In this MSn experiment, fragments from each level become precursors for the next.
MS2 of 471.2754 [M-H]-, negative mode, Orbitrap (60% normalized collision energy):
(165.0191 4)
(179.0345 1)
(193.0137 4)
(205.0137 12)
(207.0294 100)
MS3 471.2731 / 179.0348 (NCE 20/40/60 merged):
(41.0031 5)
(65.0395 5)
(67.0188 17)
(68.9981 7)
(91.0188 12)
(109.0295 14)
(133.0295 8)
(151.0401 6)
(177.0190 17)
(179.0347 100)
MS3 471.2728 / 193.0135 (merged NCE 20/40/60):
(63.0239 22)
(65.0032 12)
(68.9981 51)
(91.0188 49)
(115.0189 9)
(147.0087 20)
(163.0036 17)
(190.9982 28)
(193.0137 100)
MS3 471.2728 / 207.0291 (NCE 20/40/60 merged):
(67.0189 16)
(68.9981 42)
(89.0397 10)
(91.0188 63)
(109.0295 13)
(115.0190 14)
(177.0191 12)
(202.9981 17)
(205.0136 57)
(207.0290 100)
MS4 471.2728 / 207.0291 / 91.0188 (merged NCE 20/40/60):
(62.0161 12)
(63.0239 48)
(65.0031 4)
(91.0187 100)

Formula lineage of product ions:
C28H39O6-, minus C19H32O2 gives C9H7O4-
C28H39O6-, minus C19H34O gives C9H5O5-
C28H39O6-, minus C18H32O gives C10H7O5-
{"formula": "C28H40O6", "class": "Sesquiterpenoids", "smiles": "CC(C)CC(c1c(O)c(C=O)c(O)c(C=O)c1O)C1(C)CCC2C1C1C(CCC2(C)O)C1(C)C"}
